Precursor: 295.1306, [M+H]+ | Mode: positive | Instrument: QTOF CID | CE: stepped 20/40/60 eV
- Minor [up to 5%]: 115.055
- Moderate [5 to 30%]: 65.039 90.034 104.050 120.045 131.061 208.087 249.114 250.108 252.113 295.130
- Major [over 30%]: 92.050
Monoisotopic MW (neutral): 294.1229. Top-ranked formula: C15H14N6O. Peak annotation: 120.045 C7H6NO+; 92.050 C6H6N+; 90.034 C6H4N+. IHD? 12. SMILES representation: C(=O)(Nc1cccc(-n2nnnc2C)c1)c1cccc(C)n1. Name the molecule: 6-methyl-N-[3-(5-methyl-1H-1,2,3,4-tetrazol-1-yl)phenyl]pyridine-2-carboxamide.
